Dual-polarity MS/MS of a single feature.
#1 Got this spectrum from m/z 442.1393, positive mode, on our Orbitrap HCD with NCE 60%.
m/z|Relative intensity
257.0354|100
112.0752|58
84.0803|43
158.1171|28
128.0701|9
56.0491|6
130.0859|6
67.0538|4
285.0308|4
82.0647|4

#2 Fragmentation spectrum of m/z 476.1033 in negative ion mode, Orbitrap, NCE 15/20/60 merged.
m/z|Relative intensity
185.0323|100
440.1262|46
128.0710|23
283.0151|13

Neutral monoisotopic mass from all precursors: 441.1320 from 442.1393 as [M+H]+; 441.1339 from 476.1033 as [M+Cl]-.
Q: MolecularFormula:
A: C20H22F3N3O3S
Q: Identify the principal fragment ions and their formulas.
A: from the [M+Cl]- precursor, 440.1262 C20H21F3N3O3S-, 128.0710 C6H10NO2-
Q: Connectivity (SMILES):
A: CCOC(=O)C1CCN(C(=O)Cc2csc(Nc3cccc(C(F)(F)F)c3)n2)CC1
